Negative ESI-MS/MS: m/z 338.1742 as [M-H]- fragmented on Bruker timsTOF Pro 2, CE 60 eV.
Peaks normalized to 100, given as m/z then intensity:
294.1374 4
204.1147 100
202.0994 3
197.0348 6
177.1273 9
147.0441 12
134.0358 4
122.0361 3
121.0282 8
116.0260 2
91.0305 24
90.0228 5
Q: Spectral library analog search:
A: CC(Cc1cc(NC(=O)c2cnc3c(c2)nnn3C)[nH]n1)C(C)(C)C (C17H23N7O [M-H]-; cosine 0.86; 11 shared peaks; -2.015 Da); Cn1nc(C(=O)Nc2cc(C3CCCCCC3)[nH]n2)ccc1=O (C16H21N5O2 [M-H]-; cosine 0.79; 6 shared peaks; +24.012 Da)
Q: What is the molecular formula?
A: C17H21N7O
Q: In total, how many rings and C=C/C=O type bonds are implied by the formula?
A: 11
Q: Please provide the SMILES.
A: Cn1nnc2cc(C(=O)Nc3cc(C4CCCCCC4)[nH]n3)cnc21
